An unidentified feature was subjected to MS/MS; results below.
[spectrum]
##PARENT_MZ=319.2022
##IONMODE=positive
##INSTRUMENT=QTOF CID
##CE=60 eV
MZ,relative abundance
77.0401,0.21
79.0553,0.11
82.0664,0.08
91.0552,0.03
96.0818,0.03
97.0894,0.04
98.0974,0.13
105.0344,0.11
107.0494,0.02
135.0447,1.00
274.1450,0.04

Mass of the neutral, [M+H]+ basis: 319.2022 - 1.0073 = 318.1949 Da
17 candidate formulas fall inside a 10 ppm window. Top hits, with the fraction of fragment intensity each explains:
C11H26N8OS -0.3 ppm, 94%
C18H26N2O3 +1.8 ppm, 100%
C13H24F2N6O -9.6 ppm, 92%
best_formula=C18H26N2O3 ppm_error=+1.8 rdbe=7
With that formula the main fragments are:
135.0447 C8H7O2+, loss of C10H20N2O
105.0344 C7H5O+, loss of C11H22N2O2
98.0974 C6H12N+, loss of C12H15NO3
97.0894 C6H11N+, loss of C12H16NO3
82.0664 C5H8N+, loss of C13H19NO3
79.0553 C6H7+, loss of C12H20N2O3
77.0401 C6H5+, loss of C12H22N2O3; phenyl
Rough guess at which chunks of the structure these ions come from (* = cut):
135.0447 *Cc1cccc2c1OCO2
97.0894 *CC1CCCCN1*
82.0664 *C1CCCCN1*
Assigned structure CN(C)CC1CCCCN1C(=O)CCc1cccc2c1OCO2; molecular formula C18H26N2O3.
